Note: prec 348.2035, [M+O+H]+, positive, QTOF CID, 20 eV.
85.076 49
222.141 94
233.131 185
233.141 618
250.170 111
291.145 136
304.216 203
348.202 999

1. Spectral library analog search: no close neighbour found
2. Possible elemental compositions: C17H25N5O2 (+1.5 ppm), C14H29N5O2S (-8.7 ppm), C15H24F3N5 (+8.8 ppm), C17H30FNO2S (+9.6 ppm); 16 CHNOPSFCl formulas within 10 ppm
3. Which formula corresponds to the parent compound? C17H25N5O2
4. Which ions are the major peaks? 304.216 C16H26N5O+, 250.170 C12H20N5O+, 233.141 C12H17N4O+, 85.076 C4H9N2+
5. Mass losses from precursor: CO2 (carbon dioxide) to 304.216
6. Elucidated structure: CN1CCN(c2ncc3c(n2)CCN(C(=O)OC2CCC2)C3)CC1
